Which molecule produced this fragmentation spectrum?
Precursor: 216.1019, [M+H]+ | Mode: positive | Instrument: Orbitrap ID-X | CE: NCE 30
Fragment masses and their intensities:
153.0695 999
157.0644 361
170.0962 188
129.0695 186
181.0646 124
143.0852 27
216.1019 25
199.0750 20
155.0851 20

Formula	C13H13NO2
Smiles	NC(Cc1cccc2ccccc12)C(=O)O
